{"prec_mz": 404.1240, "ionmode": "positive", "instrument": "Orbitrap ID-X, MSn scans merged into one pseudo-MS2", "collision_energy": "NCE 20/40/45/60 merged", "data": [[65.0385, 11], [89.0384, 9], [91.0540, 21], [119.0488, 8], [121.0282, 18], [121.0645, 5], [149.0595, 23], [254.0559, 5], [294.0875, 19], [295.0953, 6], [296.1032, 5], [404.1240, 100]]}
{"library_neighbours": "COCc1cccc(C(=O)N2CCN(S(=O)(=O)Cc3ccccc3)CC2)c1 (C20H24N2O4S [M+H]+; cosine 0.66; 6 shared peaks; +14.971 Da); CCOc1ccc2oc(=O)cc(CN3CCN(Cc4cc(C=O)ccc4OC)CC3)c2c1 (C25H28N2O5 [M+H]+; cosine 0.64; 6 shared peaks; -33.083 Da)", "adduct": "[M+H]+", "formula": "C22H17N3O5", "precursor_ion": "C22H18N3O5+", "groups": "amide, benzene ring, pyrazole", "smiles": "O=C(Nc1cnn(CC2COc3ccccc3O2)c1)c1cc(=O)c2ccccc2o1"}
